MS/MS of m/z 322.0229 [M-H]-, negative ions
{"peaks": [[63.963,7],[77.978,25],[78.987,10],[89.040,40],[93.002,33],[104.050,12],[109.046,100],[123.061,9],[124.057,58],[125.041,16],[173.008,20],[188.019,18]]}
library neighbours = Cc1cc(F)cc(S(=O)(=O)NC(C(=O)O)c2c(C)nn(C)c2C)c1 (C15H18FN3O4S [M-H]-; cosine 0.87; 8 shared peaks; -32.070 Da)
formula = C11H14FNO5S2
fragments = 109.046 C7H6F-; 93.002 C2H5O2S-; 89.040 C7H5-
smiles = O=S(=O)(NC1CS(=O)(=O)CC1O)c1cc(C)cc(F)c1
instrument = Bruker timsTOF Pro 2
collision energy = 60 eV
ccs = 166.0
